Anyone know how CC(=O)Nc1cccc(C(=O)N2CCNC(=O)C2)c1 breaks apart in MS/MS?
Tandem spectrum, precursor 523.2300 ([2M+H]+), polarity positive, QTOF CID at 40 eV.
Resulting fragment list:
220.109 <100> [C11H14N3O2+]
162.056 <40> [C9H8NO2+]
205.099 <32> [C11H13N2O2+]
244.110 <24> [C13H14N3O2+]
262.120 <23> [C13H16N3O3+]
234.125 <19> [C12H16N3O2+]
219.078 <8> [C11H11N2O3+]
Ion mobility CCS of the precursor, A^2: 211.8
